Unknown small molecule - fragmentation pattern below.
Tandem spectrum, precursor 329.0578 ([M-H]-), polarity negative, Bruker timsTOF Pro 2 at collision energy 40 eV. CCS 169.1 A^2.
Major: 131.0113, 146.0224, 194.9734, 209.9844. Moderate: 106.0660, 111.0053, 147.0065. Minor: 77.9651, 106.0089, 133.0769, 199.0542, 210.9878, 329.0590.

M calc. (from [M-H]-): 329.0578 + 1.0073 = 330.0651 Da
Mass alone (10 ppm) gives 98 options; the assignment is C14H13F3N2O2S, error +0.3 ppm, RDBE 8.
How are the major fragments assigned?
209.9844 C6H3F3NO2S-, loss of C8H9N
194.9734 C6H2F3O2S-, loss of C8H10N2
131.0113 C6H2F3-, loss of C8H10N2O2S
111.0053 C6HF2-, loss of C8H11FN2O2S
106.0660 C7H8N-, loss of C7H4F3NO2S
These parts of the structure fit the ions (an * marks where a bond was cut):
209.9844 *NS(=O)(=O)c1cc(F)c(F)c(F)c1
194.9734 *S(=O)(=O)c1cc(F)c(F)c(F)c1
131.0113 *c1cc(F)c(F)c(F)c1
106.0660 *Cc1ccc(C)nc1
This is 3,4,5-trifluoro-N-[2-(6-methylpyridin-3-yl)ethyl]benzene-1-sulfonamide (C14H13F3N2O2S): Cc1ccc(CCNS(=O)(=O)c2cc(F)c(F)c(F)c2)cn1
